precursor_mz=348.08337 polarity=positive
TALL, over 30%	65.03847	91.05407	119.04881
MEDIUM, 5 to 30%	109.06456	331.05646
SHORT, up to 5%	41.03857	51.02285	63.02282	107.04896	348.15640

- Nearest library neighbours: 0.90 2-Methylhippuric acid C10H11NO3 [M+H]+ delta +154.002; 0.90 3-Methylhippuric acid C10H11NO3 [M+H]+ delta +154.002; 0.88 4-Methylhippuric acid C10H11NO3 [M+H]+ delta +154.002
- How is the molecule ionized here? [M+H]+
- If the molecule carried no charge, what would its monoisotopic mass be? 347.0762
- Possible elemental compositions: C16H17N3O2S2 (-0.4 ppm), C16H9N7O3 (-1.7 ppm), C24H10FNO (+4.2 ppm); 48 CHNOPSFCl formulas within 5 ppm
- Molecular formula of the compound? C16H17N3O2S2
- Note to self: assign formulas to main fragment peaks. 331.05646 C16H15N2O2S2+; 119.04881 C8H7O+; 91.05407 C7H7+
- Canonical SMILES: Cc1ccccc1C(=O)NC(=S)Nc1sc(C)c(C)c1C(N)=O
- Which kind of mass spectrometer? Orbitrap ID-X, MSn scans merged into one pseudo-MS2
- Which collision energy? NCE 20/30/40/60 merged
